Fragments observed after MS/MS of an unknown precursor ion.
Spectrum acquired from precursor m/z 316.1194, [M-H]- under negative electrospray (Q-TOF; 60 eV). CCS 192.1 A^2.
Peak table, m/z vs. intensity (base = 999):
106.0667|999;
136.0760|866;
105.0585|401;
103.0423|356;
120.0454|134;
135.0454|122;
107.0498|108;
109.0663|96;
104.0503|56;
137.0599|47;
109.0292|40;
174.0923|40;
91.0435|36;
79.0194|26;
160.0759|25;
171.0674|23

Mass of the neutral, [M-H]- basis: 316.1194 + 1.0073 = 317.1267 Da
My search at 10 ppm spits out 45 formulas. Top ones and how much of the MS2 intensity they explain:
C10H19N7O3S -1.0 ppm, 100%
C17H19NO5 +1.1 ppm, 100%
C14H20FNO6 -2.5 ppm, 100%
C18H15N5O -3.1 ppm, 100%
Coverage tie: C17H19NO5 and C18H15N5O. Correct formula C17H19NO5, mass error +1.1 ppm, RDBE 9.
Working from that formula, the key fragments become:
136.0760 C8H10NO-, loss of C9H8O4
135.0454 C8H7O2-, loss of C9H11NO3
120.0454 C7H6NO-, loss of C10H12O4
109.0663 C7H9O-, loss of C10H9NO4
107.0498 C7H7O-, loss of C10H11NO4
106.0667 C7H8N-, loss of C10H10O5
105.0585 C7H7N-, loss of C10H11O5
Annotated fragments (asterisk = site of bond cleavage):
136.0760 *Nc1cc(*)cc(COC)c1
135.0454 *C(=O)c1cc(C)c(CC)o1
109.0663 *c1cc(C)c(CC)o1
107.0498 *c1cc(C)c(CC)o1
Compound: 3-(5-ethyl-4-methylfuran-2-amido)-5-(methoxymethyl)benzoic acid. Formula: C17H19NO5. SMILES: CCc1oc(C(=O)Nc2cc(COC)cc(C(=O)O)c2)cc1C.
